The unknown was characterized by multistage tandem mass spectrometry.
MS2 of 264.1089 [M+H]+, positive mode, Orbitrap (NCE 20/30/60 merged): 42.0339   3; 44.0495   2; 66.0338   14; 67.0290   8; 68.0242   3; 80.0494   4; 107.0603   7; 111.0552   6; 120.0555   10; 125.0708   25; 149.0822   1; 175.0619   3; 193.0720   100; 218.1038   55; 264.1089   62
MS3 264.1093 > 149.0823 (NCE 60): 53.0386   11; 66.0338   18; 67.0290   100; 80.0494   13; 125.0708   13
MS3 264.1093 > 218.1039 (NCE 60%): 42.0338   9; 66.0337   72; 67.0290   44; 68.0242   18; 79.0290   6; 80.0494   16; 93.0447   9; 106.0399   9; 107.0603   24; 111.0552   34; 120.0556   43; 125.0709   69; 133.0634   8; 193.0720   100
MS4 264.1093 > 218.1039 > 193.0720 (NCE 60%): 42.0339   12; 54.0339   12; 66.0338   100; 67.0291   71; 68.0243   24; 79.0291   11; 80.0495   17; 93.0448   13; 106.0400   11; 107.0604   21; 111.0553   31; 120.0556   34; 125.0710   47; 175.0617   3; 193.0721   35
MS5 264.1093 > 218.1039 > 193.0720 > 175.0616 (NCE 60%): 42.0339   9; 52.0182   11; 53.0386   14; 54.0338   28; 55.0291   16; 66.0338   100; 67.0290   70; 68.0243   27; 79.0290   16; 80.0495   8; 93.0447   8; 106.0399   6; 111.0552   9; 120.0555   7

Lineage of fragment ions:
C11H14N5O3+ -(C4H5NO3)-> C7H9N4+
C11H14N5O3+ -(CH2O2)-> C10H12N5O+
Formula	C11H13N5O3
Smiles	Cc1cc(C)n2nc(C(=O)N(C)CC(=O)O)nc2n1
